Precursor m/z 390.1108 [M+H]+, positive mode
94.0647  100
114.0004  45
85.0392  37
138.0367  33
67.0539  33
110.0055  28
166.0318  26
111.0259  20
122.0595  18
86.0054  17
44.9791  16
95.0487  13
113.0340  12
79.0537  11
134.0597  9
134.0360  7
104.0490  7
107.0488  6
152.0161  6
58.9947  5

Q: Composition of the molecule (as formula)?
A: C18H19N3O5S
Q: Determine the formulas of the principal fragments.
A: 166.0318 C8H8NOS+, 138.0367 C7H8NS+, 122.0595 C7H8NO+, 114.0004 C4H4NOS+, 111.0259 C6H7S+, 94.0647 C6H8N+, 85.0392 C3H5N2O+, 67.0539 C5H7+
Q: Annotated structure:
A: C1(C(=O)O)=C(C=CC)CSC2C(NC(=O)C(N)c3ccc(O)cc3)C(=O)N12
Q: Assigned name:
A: Cefprozil
Q: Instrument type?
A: Orbitrap ID-X
Q: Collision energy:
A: NCE 60
